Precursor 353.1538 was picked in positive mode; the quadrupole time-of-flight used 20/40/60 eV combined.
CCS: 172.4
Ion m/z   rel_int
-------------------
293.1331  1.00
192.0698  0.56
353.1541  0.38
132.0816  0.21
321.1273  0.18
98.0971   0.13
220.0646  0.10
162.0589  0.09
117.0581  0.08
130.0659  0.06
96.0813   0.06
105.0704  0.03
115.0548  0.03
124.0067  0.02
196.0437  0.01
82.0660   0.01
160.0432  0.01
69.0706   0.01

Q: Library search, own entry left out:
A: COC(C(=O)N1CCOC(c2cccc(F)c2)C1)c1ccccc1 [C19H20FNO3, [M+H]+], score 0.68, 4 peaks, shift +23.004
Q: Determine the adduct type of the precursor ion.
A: [M+H]+
Q: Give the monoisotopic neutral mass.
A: 352.1457
Q: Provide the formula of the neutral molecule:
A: C17H24N2O4S
Q: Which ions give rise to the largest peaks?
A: 321.1273 C16H21N2O3S+, 293.1331 C15H21N2O2S+, 192.0698 C7H14NO3S+, 132.0816 C9H10N+, 98.0971 C6H12N+
Q: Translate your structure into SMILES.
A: COC(=O)C1(C)CCCN(S(=O)(=O)N2CCc3ccccc3C2)C1
Q: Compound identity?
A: methyl 3-methyl-1-(1,2,3,4-tetrahydroisoquinoline-2-sulfonyl)piperidine-3-carboxylate
